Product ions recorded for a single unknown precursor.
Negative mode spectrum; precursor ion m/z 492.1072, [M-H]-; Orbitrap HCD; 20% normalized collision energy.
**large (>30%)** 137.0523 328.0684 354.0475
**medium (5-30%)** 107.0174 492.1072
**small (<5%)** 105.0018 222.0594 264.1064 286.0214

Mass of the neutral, [M-H]- basis: 492.1072 + 1.0073 = 493.1145 Da
Elemental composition C22H24FN3O5S2 (+0.7 ppm, RDBE 12), picked from 204 formulas within 5 ppm.
Given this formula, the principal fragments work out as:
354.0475 C15H16NO5S2-, loss of C7H7FN2
328.0684 C14H18NO4S2-, loss of C8H5FN2O
286.0214 C11H12NO4S2-, loss of C11H11FN2O
137.0523 C7H6FN2-, loss of C15H17NO5S2
107.0174 C3H7O2S-, loss of C19H16FN3O3S
Bond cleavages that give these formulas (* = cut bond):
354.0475 *C(=O)c1c(S(=O)(=O)CCC)c(S(=O)(=O)CCC)c2ccccn12
328.0684 *c1c(S(=O)(=O)CCC)c(S(=O)(=O)CCC)c2ccccn12
137.0523 *NN=Cc1cccc(F)c1
The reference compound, CCCS(=O)(=O)c1c(S(=O)(=O)CCC)c2ccccn2c1C(=O)NN=Cc1cccc(F)c1, has the formula C22H24FN3O5S2.
